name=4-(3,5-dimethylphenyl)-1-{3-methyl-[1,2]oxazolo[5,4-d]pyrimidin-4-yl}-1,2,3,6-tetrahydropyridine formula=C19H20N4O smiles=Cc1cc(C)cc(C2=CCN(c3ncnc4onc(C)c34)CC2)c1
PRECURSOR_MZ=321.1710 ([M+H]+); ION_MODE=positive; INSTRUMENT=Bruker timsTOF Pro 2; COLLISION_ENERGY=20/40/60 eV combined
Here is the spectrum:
m/e	norm. int.	annotation
81.0452	3
82.0300	5
93.0451	3
107.0244	24
109.0402	10
136.0511	6	C6H6N3O+
141.0704	4	C11H9+
153.0707	2	C12H9+
156.0942	6	C12H12+
163.0624	100	C7H7N4O+
169.1017	6	C13H13+
171.1176	7	C13H15+
184.1129	5	C13H14N+
275.1060	3	C17H13N3O+
290.1299	16	C18H16N3O+
321.1716	38	C19H21N4O+
CCS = 186.3
